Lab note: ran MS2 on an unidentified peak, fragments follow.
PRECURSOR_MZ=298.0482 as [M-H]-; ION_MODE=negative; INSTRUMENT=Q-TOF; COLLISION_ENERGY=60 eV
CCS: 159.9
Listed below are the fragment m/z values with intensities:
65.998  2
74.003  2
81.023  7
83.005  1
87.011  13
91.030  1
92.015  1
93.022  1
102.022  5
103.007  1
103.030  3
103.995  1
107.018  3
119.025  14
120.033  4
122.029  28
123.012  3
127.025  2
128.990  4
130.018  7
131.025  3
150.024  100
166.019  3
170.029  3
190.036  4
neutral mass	299.0551
precursor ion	C9H11F3N3O3S-
formula	C9H12F3N3O3S
rdbe	4
smiles	CN(C)S(=O)(=O)c1c[nH]c(C(=O)NCC(F)(F)F)c1
name	4-(dimethylsulfamoyl)-N-(2,2,2-trifluoroethyl)-1H-pyrrole-2-carboxamide
